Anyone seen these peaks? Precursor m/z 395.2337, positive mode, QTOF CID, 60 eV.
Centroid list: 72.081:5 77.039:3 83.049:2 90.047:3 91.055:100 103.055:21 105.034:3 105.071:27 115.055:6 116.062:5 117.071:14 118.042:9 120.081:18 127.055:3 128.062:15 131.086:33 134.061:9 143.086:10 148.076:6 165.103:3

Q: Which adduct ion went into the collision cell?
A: [M+H]+
Q: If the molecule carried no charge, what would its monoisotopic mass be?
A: 394.2256
Q: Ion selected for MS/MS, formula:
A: C24H31N2O3+
Q: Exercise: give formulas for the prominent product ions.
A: 131.086 C10H11+, 120.081 C8H10N+, 105.071 C8H9+, 103.055 C8H7+, 91.055 C7H7+
Q: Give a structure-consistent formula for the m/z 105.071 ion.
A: C8H9+
Q: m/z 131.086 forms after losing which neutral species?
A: C14H20N2O3
Q: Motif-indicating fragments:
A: 91.055 = benzyl/tropylium
Q: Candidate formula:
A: C24H30N2O3
Q: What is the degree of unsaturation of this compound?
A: 11
Q: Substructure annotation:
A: amide; benzene ring
Q: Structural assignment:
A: O=C(c1ccc(CNC(=O)C2(c3ccccc3)CCOCC2)cc1)N(C)C(C)C
